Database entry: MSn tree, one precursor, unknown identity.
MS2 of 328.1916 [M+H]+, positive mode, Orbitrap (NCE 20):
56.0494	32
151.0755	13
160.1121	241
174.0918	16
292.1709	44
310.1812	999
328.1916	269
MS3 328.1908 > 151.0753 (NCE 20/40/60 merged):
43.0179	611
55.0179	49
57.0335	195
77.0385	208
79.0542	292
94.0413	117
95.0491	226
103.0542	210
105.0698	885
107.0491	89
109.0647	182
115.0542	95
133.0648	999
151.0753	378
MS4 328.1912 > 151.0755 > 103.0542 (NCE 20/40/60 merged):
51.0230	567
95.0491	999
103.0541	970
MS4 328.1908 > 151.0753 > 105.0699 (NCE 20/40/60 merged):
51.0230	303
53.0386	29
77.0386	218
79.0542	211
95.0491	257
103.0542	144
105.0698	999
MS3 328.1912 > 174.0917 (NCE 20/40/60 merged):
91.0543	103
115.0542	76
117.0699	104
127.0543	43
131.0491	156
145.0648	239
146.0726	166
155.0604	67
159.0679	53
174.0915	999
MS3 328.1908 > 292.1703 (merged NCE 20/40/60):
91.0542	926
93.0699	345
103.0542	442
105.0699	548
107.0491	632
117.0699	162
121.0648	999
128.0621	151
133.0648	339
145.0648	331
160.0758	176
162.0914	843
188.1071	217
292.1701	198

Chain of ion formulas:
C20H26NO3+ -(C11H15NO)-> C9H11O2+ -(CH4O2)-> C8H7+
C20H26NO3+ -(C11H15NO)-> C9H11O2+ -(CH2O2)-> C8H9+
C20H26NO3+ -(C9H14O2)-> C11H12NO+
C20H26NO3+ -(H4O2)-> C20H22NO+
Question: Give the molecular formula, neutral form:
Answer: C20H25NO3
Question: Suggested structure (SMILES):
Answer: CC(C(O)c1ccc(O)cc1)N1CCC(O)(c2ccccc2)CC1
Question: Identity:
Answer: Traxoprodil
